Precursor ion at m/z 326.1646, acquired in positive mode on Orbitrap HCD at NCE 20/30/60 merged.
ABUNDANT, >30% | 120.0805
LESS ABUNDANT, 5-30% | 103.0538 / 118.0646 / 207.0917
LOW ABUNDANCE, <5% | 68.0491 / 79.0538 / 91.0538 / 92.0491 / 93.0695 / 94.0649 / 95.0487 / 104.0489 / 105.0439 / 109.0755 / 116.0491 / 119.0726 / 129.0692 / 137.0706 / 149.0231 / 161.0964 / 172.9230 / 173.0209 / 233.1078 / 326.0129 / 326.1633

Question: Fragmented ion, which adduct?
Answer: [M+H]+
Question: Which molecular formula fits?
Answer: C22H19N3
Question: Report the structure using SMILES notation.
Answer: N#Cc1ccc(C2N(c3ccccc3)CCN2c2ccccc2)cc1
